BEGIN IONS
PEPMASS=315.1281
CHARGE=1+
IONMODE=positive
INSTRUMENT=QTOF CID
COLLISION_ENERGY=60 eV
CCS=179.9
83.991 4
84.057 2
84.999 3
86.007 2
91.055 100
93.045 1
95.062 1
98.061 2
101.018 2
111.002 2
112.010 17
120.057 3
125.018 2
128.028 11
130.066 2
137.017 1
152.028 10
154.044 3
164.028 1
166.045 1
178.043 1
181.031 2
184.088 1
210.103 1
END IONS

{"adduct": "[M+H]+", "formula": "C16H18N4OS", "smiles": "CN1CCC(Nc2cncc(SCc3ccccc3)n2)C1=O"}
